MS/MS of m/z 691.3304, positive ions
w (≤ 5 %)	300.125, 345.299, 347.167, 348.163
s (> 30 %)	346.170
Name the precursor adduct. [2M+H]+. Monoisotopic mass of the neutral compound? 345.1623. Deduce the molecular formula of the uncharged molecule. C17H23N5OS. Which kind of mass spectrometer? Bruker timsTOF Pro 2. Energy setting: 20 eV. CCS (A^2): 290.8.
